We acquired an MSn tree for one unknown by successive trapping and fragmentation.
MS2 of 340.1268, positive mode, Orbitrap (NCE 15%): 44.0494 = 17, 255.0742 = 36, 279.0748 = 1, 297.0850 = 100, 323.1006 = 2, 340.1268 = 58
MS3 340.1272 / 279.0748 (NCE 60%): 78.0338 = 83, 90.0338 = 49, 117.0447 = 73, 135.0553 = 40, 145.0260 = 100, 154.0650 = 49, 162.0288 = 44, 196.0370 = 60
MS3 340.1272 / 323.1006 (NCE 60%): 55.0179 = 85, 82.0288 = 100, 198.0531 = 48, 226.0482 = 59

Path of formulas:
C16H17F3N3O2+, minus C2H7NO gives C14H10F3N2O+
C16H17F3N3O2+, minus H3N gives C16H14F3N2O2+
Q: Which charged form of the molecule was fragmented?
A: [M+H]+
Q: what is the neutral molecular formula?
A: C16H16F3N3O2
Q: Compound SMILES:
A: CC(N)CC(=O)Nc1ccc(Oc2ccc(C(F)(F)F)cc2)nc1
